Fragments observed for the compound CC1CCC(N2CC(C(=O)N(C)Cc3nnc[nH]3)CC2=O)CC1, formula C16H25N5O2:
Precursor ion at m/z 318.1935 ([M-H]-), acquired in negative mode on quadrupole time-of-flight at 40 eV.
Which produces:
# above 30% of base peak
112.0409 [C5H6NO2-]
# 5-30%
84.0462 [C4H6NO-] / 111.0681 [C4H7N4-]
# below 5%
237.1604 [C13H21N2O2-]
